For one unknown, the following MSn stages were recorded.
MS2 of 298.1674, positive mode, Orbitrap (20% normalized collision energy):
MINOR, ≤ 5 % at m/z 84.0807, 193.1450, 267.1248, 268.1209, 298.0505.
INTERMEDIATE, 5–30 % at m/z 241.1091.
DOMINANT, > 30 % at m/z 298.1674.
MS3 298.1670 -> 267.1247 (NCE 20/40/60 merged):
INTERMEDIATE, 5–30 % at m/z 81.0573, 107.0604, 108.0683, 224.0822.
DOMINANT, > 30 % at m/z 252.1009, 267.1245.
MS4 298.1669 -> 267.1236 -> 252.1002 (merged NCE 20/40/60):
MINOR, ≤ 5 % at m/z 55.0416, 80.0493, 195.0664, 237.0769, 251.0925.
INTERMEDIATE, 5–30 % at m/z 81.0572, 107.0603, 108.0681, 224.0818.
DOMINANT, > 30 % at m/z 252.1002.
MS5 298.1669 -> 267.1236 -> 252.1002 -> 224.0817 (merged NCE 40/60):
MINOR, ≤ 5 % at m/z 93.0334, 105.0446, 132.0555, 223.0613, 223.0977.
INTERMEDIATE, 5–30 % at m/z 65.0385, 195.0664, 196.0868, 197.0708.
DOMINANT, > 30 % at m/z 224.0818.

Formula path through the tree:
C16H20N5O+ -(CH5N)-> C15H15N4O+ -(CH3)-> C14H12N4O+ -(CH2N)-> C13H10N3O+
- The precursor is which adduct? [M+H]+
- Which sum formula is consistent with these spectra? C16H19N5O
- Class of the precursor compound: Amines
- Canonical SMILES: n1nc(N2CCN(C)CC2)cc2c1Oc1ccccc1N2C
- Compound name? Pipofezine
